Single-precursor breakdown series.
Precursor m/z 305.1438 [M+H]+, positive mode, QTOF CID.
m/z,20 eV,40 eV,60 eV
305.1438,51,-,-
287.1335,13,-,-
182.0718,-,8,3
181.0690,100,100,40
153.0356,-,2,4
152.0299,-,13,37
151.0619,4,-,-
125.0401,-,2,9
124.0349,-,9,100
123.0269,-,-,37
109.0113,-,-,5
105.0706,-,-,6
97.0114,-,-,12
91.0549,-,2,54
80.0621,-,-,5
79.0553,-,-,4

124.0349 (C7H8S+) becomes the base peak at high energy, while 181.0690 (C10H13OS+) holds that role at low energy.
Write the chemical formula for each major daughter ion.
287.1335 C15H19N4S+; 181.0690 C10H13OS+; 124.0349 C7H8S+; 123.0269 C7H7S+
What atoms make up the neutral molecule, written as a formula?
C15H20N4OS
Annotation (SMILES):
CCCc1sc(C(=O)NCc2nccc(N)n2)cc1CC
